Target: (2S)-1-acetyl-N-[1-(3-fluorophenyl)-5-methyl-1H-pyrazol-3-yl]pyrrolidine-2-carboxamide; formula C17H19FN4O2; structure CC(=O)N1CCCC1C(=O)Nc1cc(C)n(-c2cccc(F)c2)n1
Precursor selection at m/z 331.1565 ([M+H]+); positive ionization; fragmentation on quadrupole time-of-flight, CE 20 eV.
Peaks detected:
strong (>30%): 112.0761 [C6H10NO+] 140.0711 [C7H10NO2+] 331.1580 [C17H20FN4O2+]
medium (5-30%): 70.0657 [C4H8N+] 192.0941 [C10H11FN3+] 313.1473 [C17H18FN4O+]
weak (<5%): 289.1470 [C15H18FN4O+]
